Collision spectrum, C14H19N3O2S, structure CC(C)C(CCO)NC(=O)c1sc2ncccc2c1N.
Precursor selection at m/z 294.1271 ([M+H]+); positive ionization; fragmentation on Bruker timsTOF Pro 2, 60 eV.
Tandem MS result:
strong (>30%): 105.045 122.007 149.018
medium (5-30%): 78.034 124.022 147.002 177.013
weak (<5%): 94.996 103.030 134.007 151.034
